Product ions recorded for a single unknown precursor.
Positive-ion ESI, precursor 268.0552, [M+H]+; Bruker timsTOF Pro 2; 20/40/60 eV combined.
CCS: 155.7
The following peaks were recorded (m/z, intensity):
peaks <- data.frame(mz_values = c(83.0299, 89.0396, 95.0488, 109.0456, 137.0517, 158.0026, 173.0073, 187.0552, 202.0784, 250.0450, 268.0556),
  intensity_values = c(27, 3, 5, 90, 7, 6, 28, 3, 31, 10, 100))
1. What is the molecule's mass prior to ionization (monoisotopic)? 267.0478
2. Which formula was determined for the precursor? C11H11FN3O2S+
3. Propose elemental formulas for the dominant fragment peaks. 250.0450 C11H9FN3OS+, 173.0073 C7H6FO2S+, 109.0456 C7H6F+
4. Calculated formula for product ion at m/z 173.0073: C7H6FO2S+
5. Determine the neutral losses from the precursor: H2O (water) to 250.0450
6. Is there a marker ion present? 109.0456 = fluorobenzyl
7. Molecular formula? C11H10FN3O2S
8. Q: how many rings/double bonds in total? 8
9. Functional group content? aniline nitrogen; sulfonamide; benzene ring; pyrimidine; aryl fluoride
10. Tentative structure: Cc1ccc(S(=O)(=O)Nc2ncccn2)cc1F
